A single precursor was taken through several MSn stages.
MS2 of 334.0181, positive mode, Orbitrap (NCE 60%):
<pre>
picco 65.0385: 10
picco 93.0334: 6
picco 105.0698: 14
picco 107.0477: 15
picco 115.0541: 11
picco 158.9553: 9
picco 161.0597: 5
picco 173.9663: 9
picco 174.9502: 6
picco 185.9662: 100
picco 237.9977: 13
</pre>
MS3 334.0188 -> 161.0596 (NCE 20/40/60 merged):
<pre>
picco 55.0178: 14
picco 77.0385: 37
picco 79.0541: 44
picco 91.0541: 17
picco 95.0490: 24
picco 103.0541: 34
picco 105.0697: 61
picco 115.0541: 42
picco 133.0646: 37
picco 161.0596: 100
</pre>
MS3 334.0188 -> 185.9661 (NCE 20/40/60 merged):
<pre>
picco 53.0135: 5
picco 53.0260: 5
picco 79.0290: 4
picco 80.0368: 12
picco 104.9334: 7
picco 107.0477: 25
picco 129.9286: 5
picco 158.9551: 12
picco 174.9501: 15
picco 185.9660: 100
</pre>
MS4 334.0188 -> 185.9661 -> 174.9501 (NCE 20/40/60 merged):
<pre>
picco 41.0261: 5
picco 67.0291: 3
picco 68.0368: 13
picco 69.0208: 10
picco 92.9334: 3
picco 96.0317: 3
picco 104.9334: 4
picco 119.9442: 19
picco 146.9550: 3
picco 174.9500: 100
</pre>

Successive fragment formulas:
C14H13BrN3O2+ -(C4H4BrN3)-> C10H9O2+
C14H13BrN3O2+ -(C9H8O2)-> C5H5BrN3+
{"adduct": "[M+H]+", "formula": "C14H12BrN3O2", "smiles": "Brc1cnc(NCC(c2ccco2)c2ccco2)nc1"}
